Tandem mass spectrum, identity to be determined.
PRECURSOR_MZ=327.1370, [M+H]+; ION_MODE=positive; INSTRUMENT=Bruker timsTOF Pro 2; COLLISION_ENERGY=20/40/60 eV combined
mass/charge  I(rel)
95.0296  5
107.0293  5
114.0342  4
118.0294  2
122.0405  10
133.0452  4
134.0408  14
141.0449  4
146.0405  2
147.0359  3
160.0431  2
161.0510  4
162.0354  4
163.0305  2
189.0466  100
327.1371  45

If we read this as [M+H]+, the neutral should be 327.1370 - 1.0073 = 326.1297 Da.
formula_candidates=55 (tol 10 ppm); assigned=C16H15FN6O; error=+1.8 ppm; rdbe=12
Diagnostic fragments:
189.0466 C10H6FN2O+, loss of C6H10N4
161.0510 C9H6FN2+, loss of C7H10N4O
141.0449 C9H5N2+, loss of C7H11FN4O
95.0296 C6H4F+, loss of C10H12N6O
Rough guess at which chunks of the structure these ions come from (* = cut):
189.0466 *C(=O)c1cnn(-c2ccccc2F)c1
161.0510 *c1cnn(-c2ccccc2F)c1
141.0449 *c1cnn(-c2ccccc2*)c1
95.0296 *c1ccccc1F
This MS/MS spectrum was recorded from Cn1c(NC(=O)c2cnn(-c3ccccc3F)c2)nnc1C1CC1, which has the formula C16H15FN6O.
